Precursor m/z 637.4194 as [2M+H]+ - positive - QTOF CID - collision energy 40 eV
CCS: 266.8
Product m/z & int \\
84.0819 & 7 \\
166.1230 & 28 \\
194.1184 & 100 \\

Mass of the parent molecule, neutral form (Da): 318.2056
What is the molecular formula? C17H26N4O2
Assign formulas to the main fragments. 194.1184 C11H16NO2+; 166.1230 C10H16NO+; 84.0819 C5H10N+
Predicted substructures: amide, piperidine, pyrazole
Canonical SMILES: CCCc1cc(NC(=O)C2CCCCN2C(=O)C2CC2C)n[nH]1
